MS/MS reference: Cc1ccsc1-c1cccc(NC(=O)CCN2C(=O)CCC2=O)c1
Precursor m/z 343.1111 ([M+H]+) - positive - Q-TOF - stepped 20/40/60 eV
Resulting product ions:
112.0404 : 5
126.0559 : 10
154.0507 : 100
190.0693 : 6
226.0697 : 2
343.1118 : 3
